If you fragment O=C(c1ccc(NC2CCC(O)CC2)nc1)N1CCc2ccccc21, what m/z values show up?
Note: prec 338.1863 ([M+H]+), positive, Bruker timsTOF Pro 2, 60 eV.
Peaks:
<MZ>121.040 123.056 81.070 79.054 93.045 78.034 106.029 94.053 70.029 171.092 128.050 118.066 223.087 66.034 77.039 120.082 196.077 240.113</MZ>
<RelativeIntensity>1.00 0.67 0.44 0.43 0.42 0.36 0.36 0.30 0.16 0.14 0.14 0.13 0.13 0.12 0.10 0.10 0.08 0.07</RelativeIntensity>
